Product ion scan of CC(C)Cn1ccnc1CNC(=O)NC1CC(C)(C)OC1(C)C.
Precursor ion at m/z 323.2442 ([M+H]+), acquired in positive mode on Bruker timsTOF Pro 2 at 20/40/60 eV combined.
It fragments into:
(137.108; 100) C8H13N2+
(180.114; 82) C9H14N3O+
(154.135; 60) C8H16N3+
(323.245; 59) C17H31N4O2+
(81.046; 22) C4H5N2+
(124.052; 9) C5H6N3O+
(95.062; 4) C5H7N2+
(96.082; 4) C6H10N+
(83.061; 3) C4H7N2+
(110.097; 2) C7H12N+
CCS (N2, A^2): 187.9
